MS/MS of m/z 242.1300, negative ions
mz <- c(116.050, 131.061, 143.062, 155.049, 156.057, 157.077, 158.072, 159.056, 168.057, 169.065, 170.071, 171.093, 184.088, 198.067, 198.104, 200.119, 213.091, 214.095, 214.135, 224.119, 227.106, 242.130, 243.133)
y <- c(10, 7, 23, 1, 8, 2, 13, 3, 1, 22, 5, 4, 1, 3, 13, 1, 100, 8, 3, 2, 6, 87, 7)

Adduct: [M-H]-
Neutral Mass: 243.1372
Formula: C14H17N3O
Fragments: 213.091 C12H11N3O-; 198.104 C12H12N3-; 158.072 C9H8N3-; 156.057 C9H6N3-; 143.062 C9H7N2-
Smiles: Cc1ccc2ncnc(NC3(C(C)O)CC3)c2c1
Instrument: Bruker timsTOF Pro 2
Collision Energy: stepped 20/40/60 eV
Ccs: 159.4
